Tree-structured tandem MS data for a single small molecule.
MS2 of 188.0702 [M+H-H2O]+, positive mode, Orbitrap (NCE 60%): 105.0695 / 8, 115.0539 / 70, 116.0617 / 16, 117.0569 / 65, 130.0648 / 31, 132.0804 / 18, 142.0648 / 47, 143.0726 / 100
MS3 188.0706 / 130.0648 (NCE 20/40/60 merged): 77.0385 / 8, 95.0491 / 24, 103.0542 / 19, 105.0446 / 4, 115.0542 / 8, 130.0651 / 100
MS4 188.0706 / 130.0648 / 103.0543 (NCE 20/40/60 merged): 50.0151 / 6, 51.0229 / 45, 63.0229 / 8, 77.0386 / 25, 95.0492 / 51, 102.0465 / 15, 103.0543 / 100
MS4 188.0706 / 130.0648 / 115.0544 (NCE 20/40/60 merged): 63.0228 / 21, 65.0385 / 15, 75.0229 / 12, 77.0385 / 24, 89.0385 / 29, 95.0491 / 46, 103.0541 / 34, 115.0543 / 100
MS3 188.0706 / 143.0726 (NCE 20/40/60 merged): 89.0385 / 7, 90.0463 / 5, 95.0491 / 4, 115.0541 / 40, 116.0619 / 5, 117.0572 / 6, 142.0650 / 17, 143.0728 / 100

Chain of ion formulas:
C11H10NO2+, minus C2H2O2 gives C9H8N+, minus CHN gives C8H7+
C11H10NO2+, minus C2H2O2 gives C9H8N+, minus HN gives C9H7+
C11H10NO2+, minus CHO2 gives C10H9N+
Proposed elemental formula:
C11H11NO3
Resolved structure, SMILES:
O=C(O)Cn1cc(CO)c2ccccc21
